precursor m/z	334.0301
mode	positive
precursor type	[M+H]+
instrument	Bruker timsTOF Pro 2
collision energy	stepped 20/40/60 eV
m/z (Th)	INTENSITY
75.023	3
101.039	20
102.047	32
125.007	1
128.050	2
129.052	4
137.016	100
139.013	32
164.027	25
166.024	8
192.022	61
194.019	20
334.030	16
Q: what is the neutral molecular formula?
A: C16H12ClNO3S
Q: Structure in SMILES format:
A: O=S(=O)(Cc1coc(-c2cccc(Cl)c2)n1)c1ccccc1
